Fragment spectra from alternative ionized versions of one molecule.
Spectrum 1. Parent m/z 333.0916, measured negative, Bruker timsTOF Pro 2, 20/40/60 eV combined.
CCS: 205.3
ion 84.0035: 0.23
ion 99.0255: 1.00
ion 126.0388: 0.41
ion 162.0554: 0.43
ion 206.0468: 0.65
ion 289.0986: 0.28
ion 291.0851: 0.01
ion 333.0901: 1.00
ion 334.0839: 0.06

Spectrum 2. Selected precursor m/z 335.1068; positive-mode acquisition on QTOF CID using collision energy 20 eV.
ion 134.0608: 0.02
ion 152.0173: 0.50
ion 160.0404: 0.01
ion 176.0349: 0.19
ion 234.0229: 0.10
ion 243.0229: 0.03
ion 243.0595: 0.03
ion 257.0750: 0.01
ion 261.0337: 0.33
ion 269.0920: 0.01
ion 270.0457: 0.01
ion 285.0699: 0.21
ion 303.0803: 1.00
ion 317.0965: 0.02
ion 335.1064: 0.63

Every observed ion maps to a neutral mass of 334.0989 from 333.0916 as [M-H]-; 334.0995 from 335.1068 as [M+H]+.
Deduce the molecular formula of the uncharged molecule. C16H18N2O4S. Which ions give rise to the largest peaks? from the [M+H]+ precursor, 303.0803 C15H15N2O3S+, 285.0699 C15H13N2O2S+, 261.0337 C12H9N2O3S+, 176.0349 C9H6NO3+, 152.0173 C7H6NOS+. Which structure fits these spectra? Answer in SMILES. OC(=O)c1cc(COC)cc(NC(=O)c2scnc2C(C)C)c1.
